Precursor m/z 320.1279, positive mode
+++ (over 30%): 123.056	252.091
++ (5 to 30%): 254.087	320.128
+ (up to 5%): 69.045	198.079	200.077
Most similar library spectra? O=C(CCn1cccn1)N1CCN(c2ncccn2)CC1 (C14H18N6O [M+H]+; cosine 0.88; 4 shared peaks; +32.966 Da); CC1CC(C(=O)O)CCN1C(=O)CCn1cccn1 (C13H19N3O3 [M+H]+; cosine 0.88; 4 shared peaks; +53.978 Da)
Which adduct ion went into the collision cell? [M+H]+
Neutral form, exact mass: 319.1200
Write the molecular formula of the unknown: C15H18ClN5O
Elucidated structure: O=C(CCn1cccn1)N1CCN(c2ccc(Cl)cn2)CC1
MS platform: Bruker timsTOF Pro 2
Which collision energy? 20 eV
CCS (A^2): 175.5
